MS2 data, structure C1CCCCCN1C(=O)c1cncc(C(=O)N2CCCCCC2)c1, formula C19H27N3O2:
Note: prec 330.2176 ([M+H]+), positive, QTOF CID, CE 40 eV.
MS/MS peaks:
strong (>30%): 98.0967 134.0243 233.1290
medium (5-30%): 136.0399 136.1127 205.1343 231.1138 330.2180
